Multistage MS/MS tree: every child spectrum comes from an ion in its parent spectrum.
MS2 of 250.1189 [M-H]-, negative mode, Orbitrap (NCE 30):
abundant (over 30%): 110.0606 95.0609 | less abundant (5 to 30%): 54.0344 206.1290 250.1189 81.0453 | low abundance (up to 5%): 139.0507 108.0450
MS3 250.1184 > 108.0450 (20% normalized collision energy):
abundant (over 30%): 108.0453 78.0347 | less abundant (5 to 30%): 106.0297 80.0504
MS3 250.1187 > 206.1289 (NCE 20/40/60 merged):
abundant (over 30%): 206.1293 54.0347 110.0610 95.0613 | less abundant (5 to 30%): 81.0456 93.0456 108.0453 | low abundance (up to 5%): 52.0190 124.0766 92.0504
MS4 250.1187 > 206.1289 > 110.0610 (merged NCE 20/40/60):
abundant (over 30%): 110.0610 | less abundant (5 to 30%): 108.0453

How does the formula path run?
C12H16N3O3- -(C6H10N2O2)-> C6H6NO-
C12H16N3O3- -(CO2)-> C11H16N3O- -(C5H8N2)-> C6H8NO-
1. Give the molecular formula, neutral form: C12H17N3O3
2. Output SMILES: Cc1cc(C(=O)N2CCCCC2C(=O)O)n(C)n1
